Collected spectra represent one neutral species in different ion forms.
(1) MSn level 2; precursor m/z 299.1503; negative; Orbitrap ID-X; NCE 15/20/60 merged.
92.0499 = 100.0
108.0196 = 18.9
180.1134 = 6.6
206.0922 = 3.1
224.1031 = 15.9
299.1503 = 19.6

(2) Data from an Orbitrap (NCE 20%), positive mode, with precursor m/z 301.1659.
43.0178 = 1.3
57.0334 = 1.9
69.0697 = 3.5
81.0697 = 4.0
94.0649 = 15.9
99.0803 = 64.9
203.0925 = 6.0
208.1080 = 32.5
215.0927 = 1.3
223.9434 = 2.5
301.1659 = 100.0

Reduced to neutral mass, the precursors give 300.1576 from 299.1503 as [M-H]-, 300.1586 from 301.1659 as [M+H]+.
formula: C16H20N4O2
fragments: from the [M+H]+ precursor, 208.1080 C10H14N3O2+, 203.0925 C10H11N4O+, 99.0803 C6H11O+, 94.0649 C6H8N+, 81.0697 C6H9+
smiles: O=C(Nc1ccccc1)Nc1cnn(CC2CCOCC2)c1
